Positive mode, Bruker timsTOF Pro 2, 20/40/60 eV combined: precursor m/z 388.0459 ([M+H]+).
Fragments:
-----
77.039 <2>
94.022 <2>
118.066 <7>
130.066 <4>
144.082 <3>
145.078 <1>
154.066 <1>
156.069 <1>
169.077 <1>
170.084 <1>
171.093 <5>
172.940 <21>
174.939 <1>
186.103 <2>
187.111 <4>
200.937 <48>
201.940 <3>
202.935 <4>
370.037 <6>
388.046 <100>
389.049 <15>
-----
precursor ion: C18H16BrFN3O+
formula: C18H15BrFN3O
rdbe: 12
smiles: Cc1nn(-c2ccccc2)c(C)c1NC(=O)c1ccc(Br)c(F)c1
